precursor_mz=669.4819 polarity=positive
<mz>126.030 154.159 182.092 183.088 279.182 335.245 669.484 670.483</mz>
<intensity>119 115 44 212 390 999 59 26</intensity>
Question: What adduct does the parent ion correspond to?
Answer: [2M+H]+
Question: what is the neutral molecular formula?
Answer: C18H30N4O2
Question: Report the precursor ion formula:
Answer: C36H61N8O4+
Question: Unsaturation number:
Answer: 6
Question: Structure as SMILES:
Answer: C(=O)(Cn1cnn(C(C)(C)C)c1=O)N(C1CCC(C)CC1)C1CC1
Question: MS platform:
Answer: Bruker timsTOF Pro 2
Question: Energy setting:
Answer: 20/40/60 eV combined
Question: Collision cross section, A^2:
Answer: 276.0
